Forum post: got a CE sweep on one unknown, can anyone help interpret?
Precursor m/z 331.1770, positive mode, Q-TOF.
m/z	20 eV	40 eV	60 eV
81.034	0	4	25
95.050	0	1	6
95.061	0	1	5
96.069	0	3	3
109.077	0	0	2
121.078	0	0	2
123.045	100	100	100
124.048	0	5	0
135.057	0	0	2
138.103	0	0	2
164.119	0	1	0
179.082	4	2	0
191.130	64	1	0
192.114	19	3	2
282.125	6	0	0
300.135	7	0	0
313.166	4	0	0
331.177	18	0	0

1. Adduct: [M+H]+
2. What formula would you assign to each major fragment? 192.114 C10H14N3O+; 191.130 C10H15N4+; 123.045 C7H7O2+; 81.034 C5H5O+
3. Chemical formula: C17H22N4O3
4. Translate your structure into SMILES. Cc1cc(C(=O)NC2CCC(=O)N(C)C2c2ccnn2C)c(C)o1
